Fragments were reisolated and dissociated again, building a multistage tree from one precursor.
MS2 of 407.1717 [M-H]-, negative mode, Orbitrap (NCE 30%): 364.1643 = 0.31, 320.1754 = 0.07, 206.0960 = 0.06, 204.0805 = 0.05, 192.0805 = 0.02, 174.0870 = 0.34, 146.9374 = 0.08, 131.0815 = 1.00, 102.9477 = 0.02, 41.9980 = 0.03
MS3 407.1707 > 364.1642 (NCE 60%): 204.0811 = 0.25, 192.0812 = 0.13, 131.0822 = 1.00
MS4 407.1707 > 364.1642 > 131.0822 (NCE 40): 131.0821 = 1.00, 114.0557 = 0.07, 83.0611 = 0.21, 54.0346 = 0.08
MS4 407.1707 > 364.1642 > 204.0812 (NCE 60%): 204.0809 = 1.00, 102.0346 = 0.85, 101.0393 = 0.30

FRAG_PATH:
C22H23N4O4- -(CHNO)-> C21H22N3O3- -(C16H11NO)-> C5H11N2O2-
C22H23N4O4- -(CHNO)-> C21H22N3O3- -(C6H12N2O3)-> C15H10N-
Question: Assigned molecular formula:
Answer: C22H24N4O4
Question: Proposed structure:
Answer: NC(=O)NCCCC(NC(=O)Cn1c(-c2ccccc2)cc2ccccc21)C(=O)O
Question: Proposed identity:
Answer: EiM08-07336
